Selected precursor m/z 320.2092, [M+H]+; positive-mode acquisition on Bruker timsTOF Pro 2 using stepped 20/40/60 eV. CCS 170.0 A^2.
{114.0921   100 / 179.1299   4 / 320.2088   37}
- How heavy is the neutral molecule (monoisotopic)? 319.2008
- Determine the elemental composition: C16H25N5O2
- Groups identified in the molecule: amide; tertiary amine; piperidine; morpholine
- SMILES: CC(C(=O)N1CCC(Nc2cccnn2)CC1)N1CCOCC1
